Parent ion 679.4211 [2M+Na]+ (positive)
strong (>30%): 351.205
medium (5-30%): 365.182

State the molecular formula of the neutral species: C20H28N2O2
Which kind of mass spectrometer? Bruker timsTOF Pro 2
Which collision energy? 40 eV
Collision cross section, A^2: 259.6
